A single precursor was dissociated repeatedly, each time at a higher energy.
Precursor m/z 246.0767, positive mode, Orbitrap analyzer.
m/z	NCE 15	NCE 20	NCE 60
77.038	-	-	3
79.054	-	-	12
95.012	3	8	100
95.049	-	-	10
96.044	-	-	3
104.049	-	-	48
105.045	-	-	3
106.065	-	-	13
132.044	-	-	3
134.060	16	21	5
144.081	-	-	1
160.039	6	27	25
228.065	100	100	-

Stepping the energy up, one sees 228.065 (C13H10NO3+) lose its lead to 95.012 (C5H3O2+).
adduct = [M+H]+
formula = C13H11NO4
smiles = Cc1cccc(C(=O)O)c1NC(=O)c1ccco1
